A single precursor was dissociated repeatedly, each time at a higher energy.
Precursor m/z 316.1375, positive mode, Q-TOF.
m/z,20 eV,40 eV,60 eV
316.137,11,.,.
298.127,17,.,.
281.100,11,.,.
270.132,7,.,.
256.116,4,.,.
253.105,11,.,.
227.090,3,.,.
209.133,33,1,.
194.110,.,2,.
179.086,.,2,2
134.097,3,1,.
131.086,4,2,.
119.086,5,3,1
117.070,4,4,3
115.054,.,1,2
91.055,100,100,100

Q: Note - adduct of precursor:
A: [M+H]+
Q: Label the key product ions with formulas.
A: 298.127 C18H20NOS+, 91.055 C7H7+
Q: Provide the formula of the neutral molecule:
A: C18H21NO2S
Q: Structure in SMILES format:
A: Cc1ccccc1CCNC(=O)CS(=O)Cc1ccccc1
Q: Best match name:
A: N-[2-(2-methylphenyl)ethyl]-2-phenylmethanesulfinylacetamide
